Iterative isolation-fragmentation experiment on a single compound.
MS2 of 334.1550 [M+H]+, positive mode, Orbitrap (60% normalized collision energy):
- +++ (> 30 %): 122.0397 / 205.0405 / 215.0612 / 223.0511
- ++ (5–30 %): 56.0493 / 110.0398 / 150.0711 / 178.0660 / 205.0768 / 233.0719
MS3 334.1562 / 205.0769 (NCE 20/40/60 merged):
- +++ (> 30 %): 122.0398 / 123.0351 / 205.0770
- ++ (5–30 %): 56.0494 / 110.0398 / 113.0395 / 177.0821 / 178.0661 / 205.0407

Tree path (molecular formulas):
C17H21FN3O3+, minus C6H11NO2 gives C11H10FN2O+
FORMULA: C17H20FN3O3
SMILES: CCOc1cn(-c2ccc(F)cc2)nc1C(=O)NCC1CCCO1
